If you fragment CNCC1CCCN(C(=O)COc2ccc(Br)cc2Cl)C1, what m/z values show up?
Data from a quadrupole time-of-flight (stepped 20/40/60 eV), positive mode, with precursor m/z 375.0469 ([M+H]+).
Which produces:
82.066 (I=3); 96.081 (I=4); 97.090 (I=6); 98.097 (I=6); 111.106 (I=3); 112.007 (I=7); 112.076 (I=9); 124.076 (I=3); 127.099 (I=8); 139.098 (I=4); 140.002 (I=4); 218.921 (I=13); 344.005 (I=16); 375.047 (I=100)
Ion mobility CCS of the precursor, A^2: 258.4
